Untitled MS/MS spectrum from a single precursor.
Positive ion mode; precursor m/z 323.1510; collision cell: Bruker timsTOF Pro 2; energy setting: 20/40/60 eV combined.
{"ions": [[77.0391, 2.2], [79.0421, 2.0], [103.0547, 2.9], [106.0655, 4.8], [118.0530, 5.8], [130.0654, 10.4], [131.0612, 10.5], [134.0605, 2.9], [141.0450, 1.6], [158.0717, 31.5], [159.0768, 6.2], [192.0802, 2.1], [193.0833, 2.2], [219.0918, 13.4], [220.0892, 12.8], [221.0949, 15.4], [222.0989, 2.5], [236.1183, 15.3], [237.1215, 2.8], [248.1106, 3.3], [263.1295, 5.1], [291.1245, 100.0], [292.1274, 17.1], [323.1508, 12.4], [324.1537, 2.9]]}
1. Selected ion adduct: [M+H]+
2. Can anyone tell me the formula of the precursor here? C18H19N4O2+
3. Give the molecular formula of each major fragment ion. 291.1245 C17H15N4O+, 263.1295 C16H15N4+, 158.0717 C9H8N3+, 130.0654 C9H8N+, 106.0655 C7H8N+
4. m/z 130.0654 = C9H8N+
5. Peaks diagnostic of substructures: 77.0391 = phenyl
6. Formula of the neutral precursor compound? C18H18N4O2
7. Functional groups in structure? ester; methoxy; aniline nitrogen; benzene ring; pyridine; pyrazole
8. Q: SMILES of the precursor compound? COC(=O)c1cc(NCc2c[nH]nc2-c2cccnc2)ccc1C
9. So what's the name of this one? methyl 2-methyl-5-({[3-(pyridin-3-yl)-1H-pyrazol-4-yl]methyl}amino)benzoate
